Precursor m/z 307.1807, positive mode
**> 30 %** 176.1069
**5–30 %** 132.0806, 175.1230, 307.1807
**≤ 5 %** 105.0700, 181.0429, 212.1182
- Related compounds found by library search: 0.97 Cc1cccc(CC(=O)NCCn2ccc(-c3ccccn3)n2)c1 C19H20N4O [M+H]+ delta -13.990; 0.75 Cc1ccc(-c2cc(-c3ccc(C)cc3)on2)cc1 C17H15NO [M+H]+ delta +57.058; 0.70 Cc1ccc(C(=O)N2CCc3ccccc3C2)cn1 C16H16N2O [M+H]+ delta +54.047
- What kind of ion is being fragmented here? [M+H]+
- From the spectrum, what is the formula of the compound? C20H22N2O
- Give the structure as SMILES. Cc1cccc(CC(=O)NCCn2c(C)cc3ccccc32)c1
- Which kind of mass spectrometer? Orbitrap ID-X
- Which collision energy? 20% (normalized)
